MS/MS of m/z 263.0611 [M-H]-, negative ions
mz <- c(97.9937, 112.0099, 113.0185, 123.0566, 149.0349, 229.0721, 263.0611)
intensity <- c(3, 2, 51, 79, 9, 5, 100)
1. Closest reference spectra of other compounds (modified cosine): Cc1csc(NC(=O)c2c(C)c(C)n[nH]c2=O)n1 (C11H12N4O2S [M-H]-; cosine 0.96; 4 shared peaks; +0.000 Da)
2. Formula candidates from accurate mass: C11H12N4O2S (+1.1 ppm), C8H16ClF3N2S (+3.4 ppm), C6H7F3N8O (-4.2 ppm), C18H13Cl (-8.3 ppm), C11H9FN4O3 (+9.5 ppm); 29 CHNOPSFCl formulas within 10 ppm
3. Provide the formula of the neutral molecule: C11H12N4O2S
4. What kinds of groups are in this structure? amide; thiazole
5. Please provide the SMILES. Cc1n[nH]c(=O)c(C(=O)Nc2ncc(C)s2)c1C
6. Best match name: 5,6-dimethyl-N-(5-methyl-1,3-thiazol-2-yl)-3-oxo-2,3-dihydropyridazine-4-carboxamide
7. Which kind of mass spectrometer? Bruker timsTOF Pro 2
8. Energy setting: 20/40/60 eV combined
9. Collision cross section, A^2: 157.6
